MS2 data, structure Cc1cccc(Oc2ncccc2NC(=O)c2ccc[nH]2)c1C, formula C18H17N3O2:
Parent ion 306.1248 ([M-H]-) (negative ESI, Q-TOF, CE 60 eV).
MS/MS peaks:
106.043 (15), 106.067 (13), 108.033 (62), 119.049 (9), 121.066 (100), 130.066 (7), 183.044 (10), 184.051 (14)
